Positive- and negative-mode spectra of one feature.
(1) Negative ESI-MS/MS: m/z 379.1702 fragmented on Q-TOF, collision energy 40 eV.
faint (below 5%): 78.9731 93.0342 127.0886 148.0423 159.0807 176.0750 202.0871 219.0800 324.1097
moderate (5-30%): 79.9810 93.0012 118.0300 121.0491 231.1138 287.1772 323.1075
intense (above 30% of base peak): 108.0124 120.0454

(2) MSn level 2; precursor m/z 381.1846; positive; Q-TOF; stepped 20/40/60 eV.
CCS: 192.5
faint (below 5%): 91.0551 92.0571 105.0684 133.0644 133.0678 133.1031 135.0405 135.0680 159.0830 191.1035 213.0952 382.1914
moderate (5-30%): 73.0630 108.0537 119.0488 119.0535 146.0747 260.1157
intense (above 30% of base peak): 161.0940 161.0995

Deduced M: 380.1775 from 379.1702 as [M-H]-; 380.1773 from 381.1846 as [M+H]+.
- State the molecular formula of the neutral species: C19H28N2O4S
- Product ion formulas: from the [M-H]- precursor, 323.1075 C15H19N2O4S-, 231.1138 C13H15N2O2-, 120.0454 C7H6NO-, 118.0300 C7H4NO-, 108.0124 C2H6NO2S-
- Proposed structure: CCS(=O)(=O)N1CCC(C(=O)NC2CC(C)(C)Oc3ccccc32)CC1
- Identity: N-(2,2-dimethyl-3,4-dihydro-2H-1-benzopyran-4-yl)-1-(ethanesulfonyl)piperidine-4-carboxamide
